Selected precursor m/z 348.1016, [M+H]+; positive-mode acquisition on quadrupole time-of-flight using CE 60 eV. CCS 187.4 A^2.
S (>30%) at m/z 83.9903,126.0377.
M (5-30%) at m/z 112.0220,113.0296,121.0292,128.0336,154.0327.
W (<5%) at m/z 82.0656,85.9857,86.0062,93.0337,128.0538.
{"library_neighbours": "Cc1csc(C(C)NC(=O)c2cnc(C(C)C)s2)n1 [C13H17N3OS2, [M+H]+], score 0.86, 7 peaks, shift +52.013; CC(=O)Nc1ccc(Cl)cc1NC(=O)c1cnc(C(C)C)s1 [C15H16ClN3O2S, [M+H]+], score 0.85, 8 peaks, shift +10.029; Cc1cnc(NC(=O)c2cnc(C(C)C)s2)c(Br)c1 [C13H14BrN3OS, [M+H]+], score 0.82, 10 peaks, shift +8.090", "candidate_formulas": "C16H17N3O4S (+1.0 ppm), C9H11F6N7O (+4.0 ppm), C16H17F4NOS (-6.8 ppm), C13H27Cl2NOS2 (+9.3 ppm); 85 CHNOPSFCl formulas within 10 ppm", "formula": "C16H17N3O4S", "precursor_ion": "C16H18N3O4S+", "fragments": "154.0327 C7H8NOS+; 128.0538 C6H10NS+; 126.0377 C6H8NS+; 113.0296 C5H7NS+; 112.0220 C5H6NS+; 83.9903 C3H2NS+", "groups": "carboxylic acid; amide; benzene ring; thiazole", "smiles": "CC(C)c1ncc(C(=O)Nc2ccc(C(=O)NCC(=O)O)cc2)s1"}
